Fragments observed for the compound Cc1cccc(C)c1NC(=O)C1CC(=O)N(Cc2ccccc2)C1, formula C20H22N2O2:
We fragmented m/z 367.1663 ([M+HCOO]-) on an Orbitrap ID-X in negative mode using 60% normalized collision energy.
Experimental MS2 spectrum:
MZ Intensity assignment
41.998 4 CNO-
44.998 14
109.016 4 C5H3NO2-
120.081 51 C8H10N-
130.066 4 C9H8N-
146.060 5 C9H8NO-
156.081 27 C11H10N-
158.097 6 C11H12N-
160.076 5 C10H10NO-
170.097 29 C12H12N-
172.076 2 C11H10NO-
174.092 58 C11H12NO-
184.076 14 C12H10NO-
188.071 15 C11H10NO2-
188.107 2 C12H14NO-
200.071 7 C12H10NO2-
201.078 3 C12H11NO2-
202.086 100 C12H12NO2-
303.150 3 C20H19N2O-
321.160 5 C20H21N2O2-
